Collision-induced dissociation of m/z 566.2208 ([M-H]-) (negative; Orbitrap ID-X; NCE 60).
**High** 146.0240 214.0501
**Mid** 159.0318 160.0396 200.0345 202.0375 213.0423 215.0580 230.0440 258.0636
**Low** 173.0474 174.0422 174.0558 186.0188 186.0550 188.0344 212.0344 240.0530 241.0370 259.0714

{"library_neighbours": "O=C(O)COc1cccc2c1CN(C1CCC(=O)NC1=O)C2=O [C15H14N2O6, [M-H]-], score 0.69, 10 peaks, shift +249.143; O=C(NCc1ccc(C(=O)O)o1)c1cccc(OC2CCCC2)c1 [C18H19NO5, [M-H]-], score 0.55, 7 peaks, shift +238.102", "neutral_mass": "567.2282", "candidate_formulas": "C32H30FN5O4 (-0.2 ppm), C22H37N3O14 (+0.9 ppm), C27H33N7O5S (+3.0 ppm); 216 CHNOPSFCl formulas within 5 ppm", "formula": "C32H30FN5O4", "precursor_ion": "C32H29FN5O4-", "fragments": "214.0501 C12H8NO3-, 200.0345 C11H6NO3-, 188.0344 C10H6NO3-", "smiles": "N#Cc1ccc(N2CCN(Cc3ccc(COc4cccc5c4CN(C4CCC(=O)NC4=O)C5=O)cc3)CC2)c(F)c1", "name": "Mezigdomide"}
